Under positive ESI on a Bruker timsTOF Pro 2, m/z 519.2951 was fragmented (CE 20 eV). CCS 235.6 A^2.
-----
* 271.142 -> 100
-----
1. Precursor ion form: [2M+Na]+
2. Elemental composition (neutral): C14H20N2O2
3. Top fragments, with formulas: 271.142 C14H20N2NaO2+
